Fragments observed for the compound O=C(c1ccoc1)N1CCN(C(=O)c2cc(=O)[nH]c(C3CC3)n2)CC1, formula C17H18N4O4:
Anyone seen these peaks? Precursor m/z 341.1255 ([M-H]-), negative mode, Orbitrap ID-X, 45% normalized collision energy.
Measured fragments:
n	mass	height
1	41.9981	0.19
2	66.0345	0.10
3	110.0243	0.06
4	111.0083	0.02
5	135.0558	1.00
6	160.0511	0.15
7	204.0772	0.71
8	229.1089	0.20
9	230.0930	0.04
10	341.1254	0.05
